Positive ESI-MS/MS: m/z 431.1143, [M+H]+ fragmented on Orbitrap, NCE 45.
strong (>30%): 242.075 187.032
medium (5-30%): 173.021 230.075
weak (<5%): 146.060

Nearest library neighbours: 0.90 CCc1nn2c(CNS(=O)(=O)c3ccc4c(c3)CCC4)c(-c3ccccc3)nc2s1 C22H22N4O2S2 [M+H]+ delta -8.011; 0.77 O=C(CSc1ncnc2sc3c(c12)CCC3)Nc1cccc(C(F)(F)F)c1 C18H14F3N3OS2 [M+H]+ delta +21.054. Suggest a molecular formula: C21H17F3N4OS. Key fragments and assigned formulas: 242.075 C13H12N3S+; 230.075 C12H12N3S+; 173.021 C8H4F3O+. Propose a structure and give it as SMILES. CCc1nn2c(CNC(=O)c3ccc(C(F)(F)F)cc3)c(-c3ccccc3)nc2s1. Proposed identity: N-({2-ETHYL-6-PHENYLIMIDAZO[2,1-B][1,3,4]THIADIAZOL-5-YL}METHYL)-4-(TRIFLUOROMETHYL)BENZAMIDE.
